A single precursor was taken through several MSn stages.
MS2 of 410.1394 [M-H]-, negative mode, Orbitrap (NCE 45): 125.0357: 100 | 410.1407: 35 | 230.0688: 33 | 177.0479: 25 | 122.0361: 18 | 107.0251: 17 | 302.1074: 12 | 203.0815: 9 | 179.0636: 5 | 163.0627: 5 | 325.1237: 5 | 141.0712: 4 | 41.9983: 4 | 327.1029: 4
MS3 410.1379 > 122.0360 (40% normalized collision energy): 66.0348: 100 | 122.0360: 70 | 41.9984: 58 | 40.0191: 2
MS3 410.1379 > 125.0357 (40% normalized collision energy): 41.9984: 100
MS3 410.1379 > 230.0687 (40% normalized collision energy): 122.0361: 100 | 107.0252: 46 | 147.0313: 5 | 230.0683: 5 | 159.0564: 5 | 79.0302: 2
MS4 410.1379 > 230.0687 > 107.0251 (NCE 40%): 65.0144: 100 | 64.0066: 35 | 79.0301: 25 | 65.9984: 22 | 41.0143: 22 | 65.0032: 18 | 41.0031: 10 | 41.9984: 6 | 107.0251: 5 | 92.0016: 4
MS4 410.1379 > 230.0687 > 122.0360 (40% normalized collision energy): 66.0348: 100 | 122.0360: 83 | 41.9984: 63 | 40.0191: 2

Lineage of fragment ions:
C21H21ClN5O2- -(C16H17ClN2O)-> C5H4N3O-
C21H21ClN5O2- -(C11H13Cl)-> C10H8N5O2- -(C5H5N3O)-> C5H3N2O-
C21H21ClN5O2- -(C11H13Cl)-> C10H8N5O2- -(C5H4N2O)-> C5H4N3O-
1. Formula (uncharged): C21H22ClN5O2
2. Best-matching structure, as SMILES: Cc1cc(NC(=O)C2(c3ccc(Cl)cc3)CCCC2)n(-c2nc(=O)cc(C)[nH]2)n1
